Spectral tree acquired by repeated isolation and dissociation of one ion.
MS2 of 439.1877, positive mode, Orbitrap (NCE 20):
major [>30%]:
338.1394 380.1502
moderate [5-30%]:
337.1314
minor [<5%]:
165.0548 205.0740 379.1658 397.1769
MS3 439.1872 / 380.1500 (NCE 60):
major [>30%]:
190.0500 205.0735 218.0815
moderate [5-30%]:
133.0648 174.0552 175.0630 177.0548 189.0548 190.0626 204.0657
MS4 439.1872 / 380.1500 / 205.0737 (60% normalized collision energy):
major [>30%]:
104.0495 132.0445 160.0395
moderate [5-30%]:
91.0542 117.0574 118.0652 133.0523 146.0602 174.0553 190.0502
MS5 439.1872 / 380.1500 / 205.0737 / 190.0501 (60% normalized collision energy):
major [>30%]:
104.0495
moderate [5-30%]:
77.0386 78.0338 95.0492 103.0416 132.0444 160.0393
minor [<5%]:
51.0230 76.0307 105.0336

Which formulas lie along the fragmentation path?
C24H27N2O6+, minus C2H5NO gives C22H22NO5+, minus C11H11O2 gives C11H11NO3+, minus CH3 gives C10H8NO3+
{"adduct": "[M+H]+", "formula": "C24H26N2O6", "class": "Benzodioxoles", "smiles": "COc1cc(CC(=CNC(C)=O)N(CC(=O)Cc2ccccc2)C(C)=O)cc2c1OCO2", "name": "Brasiliamide A"}
